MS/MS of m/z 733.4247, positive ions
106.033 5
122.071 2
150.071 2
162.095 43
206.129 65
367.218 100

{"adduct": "[2M+H]+", "formula": "C18H30N4O2S", "precursor_ion": "C36H61N8O4S2+", "fragments": "206.129 C11H16N3O+; 162.095 C7H16NOS+; 106.033 C3H8NOS+", "smiles": "CC(C)Cn1ncc(NC(=O)N2CCS(=O)C(C)(C)CC2)c1C1CC1", "instrument": "Bruker timsTOF Pro 2", "collision_energy": "20/40/60 eV combined", "ccs": "266.4"}
